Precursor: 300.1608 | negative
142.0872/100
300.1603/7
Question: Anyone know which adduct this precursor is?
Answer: [M-H]-
Question: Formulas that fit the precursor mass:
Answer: C18H23NO3 (+0.9 ppm), C8H24FN7O2S (-5.1 ppm), C11H20FN7O2 (+6.1 ppm); 17 CHNOPSFCl formulas within 10 ppm
Question: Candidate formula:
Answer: C18H23NO3
Question: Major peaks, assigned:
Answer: 142.0872 C7H12NO2-
Question: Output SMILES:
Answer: CC1(C(=O)O)CCCN(C(=O)Cc2ccc3c(c2)CCC3)C1
Question: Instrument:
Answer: Bruker timsTOF Pro 2
Question: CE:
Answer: 20/40/60 eV combined
Question: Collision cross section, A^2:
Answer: 191.8
